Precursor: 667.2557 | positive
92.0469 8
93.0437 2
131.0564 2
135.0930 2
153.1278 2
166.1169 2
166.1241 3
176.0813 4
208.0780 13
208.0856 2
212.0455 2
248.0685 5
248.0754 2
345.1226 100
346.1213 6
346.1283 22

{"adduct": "[2M+Na]+", "formula": "C16H19FN2O4", "precursor_ion": "C32H38F2N4NaO8+", "fragments": "345.1226 C16H19FN2NaO4+, 248.0685 C14H11NNaO2+, 92.0469 C4H7NNa+", "groups": "carboxylic acid; amide; aniline nitrogen; benzene ring; morpholine; pyrrolidine; aryl fluoride", "smiles": "C1CN(c2ccc(C(=O)N3CCCC3C(=O)O)cc2F)CCO1", "instrument": "Bruker timsTOF Pro 2", "collision_energy": "60 eV", "ccs": "260.9"}
